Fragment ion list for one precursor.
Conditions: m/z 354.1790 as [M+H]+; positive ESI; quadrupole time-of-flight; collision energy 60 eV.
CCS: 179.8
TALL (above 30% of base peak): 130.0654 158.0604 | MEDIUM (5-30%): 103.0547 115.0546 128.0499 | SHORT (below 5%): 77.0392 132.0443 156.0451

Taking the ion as [M+H]+, the neutral mass is 354.1790 - 1.0073 = 353.1717 Da.
45 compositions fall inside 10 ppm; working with C18H22F3N3O (+0.6 ppm; RDBE 8).
Breaking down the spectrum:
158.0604 C10H8NO+, loss of C8H15F3N2
130.0654 C9H8N+, loss of C9H15F3N2O
128.0499 C9H6N+, loss of C9H17F3N2O
Structure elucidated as CC1(C)CN(CC(F)(F)F)CCN1Cc1cc2ccccc2[nH]c1=O; its formula is C18H22F3N3O.
